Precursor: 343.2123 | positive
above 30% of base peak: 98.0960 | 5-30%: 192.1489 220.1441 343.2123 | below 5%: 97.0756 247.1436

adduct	[M+H]+
candidate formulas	C19H26N4O2 (-1.6 ppm), C12H26N10S (-3.6 ppm), C13H31ClN4O4 (+4.8 ppm); 19 CHNOPSFCl formulas within 5 ppm
formula	C19H26N4O2
precursor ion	C19H27N4O2+
fragments	220.1441 C12H18N3O+; 192.1489 C11H18N3+; 98.0960 C6H12N+
smiles	CCc1nccn1CC1CCN(C(=O)Nc2ccccc2OC)CC1
instrument	Orbitrap ID-X
collision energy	NCE 30%
